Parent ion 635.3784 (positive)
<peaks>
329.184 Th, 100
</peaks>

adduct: [2M+Na]+
formula: C17H26N2O3
fragments: 329.184 C17H26N2NaO3+
instrument: Bruker timsTOF Pro 2
collision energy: 20 eV
ccs: 249.9
